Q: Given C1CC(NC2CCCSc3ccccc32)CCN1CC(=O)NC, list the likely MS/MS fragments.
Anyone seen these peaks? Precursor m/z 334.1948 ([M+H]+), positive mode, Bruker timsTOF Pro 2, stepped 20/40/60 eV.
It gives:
peak_mz: 135.0272, 163.0586, 334.1955, 130.0785, 172.1453, 91.0549, 129.0706, 155.1189, 96.0815, 115.0551, 165.0555, 137.0230, 134.0194, 116.0620, 101.0720, 148.0347
Rel. Int.: 100, 97, 44, 39, 34, 20, 14, 12, 9, 7, 6, 5, 5, 4, 3, 2
label: C8H7S+, C10H11S+, C18H28N3OS+, C10H10+, C8H18N3O+, C7H7+, C10H9+, C8H15N2O+, C6H10N+, C9H7+, -, -, C8H6S+, C9H8+, C4H9N2O+, C9H8S+
CCS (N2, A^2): 177.0
